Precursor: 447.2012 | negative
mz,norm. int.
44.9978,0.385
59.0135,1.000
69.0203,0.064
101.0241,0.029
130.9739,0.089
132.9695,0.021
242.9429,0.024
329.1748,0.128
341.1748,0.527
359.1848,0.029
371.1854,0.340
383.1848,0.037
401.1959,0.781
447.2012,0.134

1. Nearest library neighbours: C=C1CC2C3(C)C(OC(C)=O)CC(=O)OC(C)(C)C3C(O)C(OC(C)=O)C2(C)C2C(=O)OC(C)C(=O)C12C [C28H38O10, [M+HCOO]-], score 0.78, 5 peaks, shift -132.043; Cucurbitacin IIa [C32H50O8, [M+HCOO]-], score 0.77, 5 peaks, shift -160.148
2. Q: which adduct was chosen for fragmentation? [M+HCOO]-
3. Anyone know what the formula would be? C23H30O6
4. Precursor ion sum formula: C24H31O8-
5. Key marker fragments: 59.0135 = acetate or sugar cross-ring ion
6. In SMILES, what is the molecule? CC(=O)OCC(=O)C1(O)CCC2C3CCC4=CC(=O)CCC4(C)C3C(=O)CC21C
7. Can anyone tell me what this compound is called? Cortisone acetate
8. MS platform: Orbitrap ID-X
9. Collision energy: 15% (normalized)
